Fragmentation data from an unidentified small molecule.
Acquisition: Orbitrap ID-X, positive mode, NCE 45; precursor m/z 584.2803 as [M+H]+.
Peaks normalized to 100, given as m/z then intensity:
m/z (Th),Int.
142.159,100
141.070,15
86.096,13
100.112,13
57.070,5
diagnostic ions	57.070 = butyl cation
formula	C33H43Cl2N3O2
groups	amide; tertiary amine; benzene ring; piperazine; aryl chloride
smiles	CC(C)CN(CC(=O)N1CCN(CC(OCc2ccc3ccccc3c2)c2ccc(Cl)cc2Cl)CC1)CC(C)C
